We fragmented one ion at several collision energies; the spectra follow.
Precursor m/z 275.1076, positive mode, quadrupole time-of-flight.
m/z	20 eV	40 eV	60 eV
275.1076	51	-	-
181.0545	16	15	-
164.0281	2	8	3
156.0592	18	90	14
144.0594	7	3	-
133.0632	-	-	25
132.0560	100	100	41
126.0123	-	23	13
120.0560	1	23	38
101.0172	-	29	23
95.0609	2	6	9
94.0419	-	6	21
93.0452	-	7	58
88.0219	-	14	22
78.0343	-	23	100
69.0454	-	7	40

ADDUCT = [M+H]+
FRAGMENTS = 156.0592 C6H10N3S+; 133.0632 C7H7N3+; 132.0560 C7H6N3+; 126.0123 C4H4N3S+; 120.0560 C6H6N3+; 101.0172 C3H5N2S+
FORMULA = C12H14N6S
SMILES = CCc1nsc(N(C)Cc2nnc3ccccn23)n1
